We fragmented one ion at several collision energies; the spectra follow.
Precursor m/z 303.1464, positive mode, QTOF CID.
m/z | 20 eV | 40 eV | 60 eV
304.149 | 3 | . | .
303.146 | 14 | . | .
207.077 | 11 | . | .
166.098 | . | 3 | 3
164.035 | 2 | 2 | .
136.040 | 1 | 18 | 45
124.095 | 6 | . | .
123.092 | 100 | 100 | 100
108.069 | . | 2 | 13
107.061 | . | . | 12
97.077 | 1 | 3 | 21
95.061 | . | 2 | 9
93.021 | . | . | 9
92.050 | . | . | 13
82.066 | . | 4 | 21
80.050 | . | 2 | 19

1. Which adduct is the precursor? [M+H]+
2. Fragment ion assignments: 207.077 C10H11N2O3+, 136.040 C7H6NO2+, 123.092 C7H11N2+, 108.069 C6H8N2+, 107.061 C6H7N2+, 97.077 C5H9N2+, 92.050 C6H6N+, 80.050 C5H6N+
3. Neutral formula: C15H18N4O3
4. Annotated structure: COC(=O)c1ccc(C(=O)NC(C)c2cnn(C)c2C)nc1
